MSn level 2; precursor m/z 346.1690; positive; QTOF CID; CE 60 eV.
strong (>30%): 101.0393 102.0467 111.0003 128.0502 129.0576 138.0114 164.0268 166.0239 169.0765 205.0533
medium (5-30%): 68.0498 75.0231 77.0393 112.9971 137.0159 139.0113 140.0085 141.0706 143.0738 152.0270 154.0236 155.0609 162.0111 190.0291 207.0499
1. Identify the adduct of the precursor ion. [M+H]+
2. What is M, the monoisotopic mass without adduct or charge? 345.1608
3. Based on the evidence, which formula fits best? C19H24ClN3O
4. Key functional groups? alcohol, secondary amine, benzene ring, pyrazole, aryl chloride
5. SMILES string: Cc1nn(-c2ccccc2Cl)cc1CNCC(O)(C1CC1)C1CC1
